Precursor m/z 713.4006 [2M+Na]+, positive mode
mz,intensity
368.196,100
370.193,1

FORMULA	C19H27N3O3
INSTRUMENT	Bruker timsTOF Pro 2
COLLISION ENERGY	60 eV
CCS	262.0
